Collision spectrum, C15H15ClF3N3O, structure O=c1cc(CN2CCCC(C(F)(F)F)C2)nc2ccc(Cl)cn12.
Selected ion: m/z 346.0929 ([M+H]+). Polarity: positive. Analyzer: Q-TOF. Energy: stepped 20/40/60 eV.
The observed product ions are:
MZ Abundance ion
103.036 2 C5H5F2+
111.996 13
131.061 3
139.006 17
153.022 2 C7H6ClN2+
165.022 44 C8H6ClN2+
166.084 31 C7H11F3N+
167.037 20 C8H8ClN2+
181.017 5 C8H6ClN2O+
190.084 6
193.017 84 C9H6ClN2O+
195.032 4 C9H8ClN2O+
308.076 2 C15H13ClF2N3+
318.098 2 C14H16ClF3N3+
328.083 10 C15H14ClF3N3+
346.094 100 C15H16ClF3N3O+
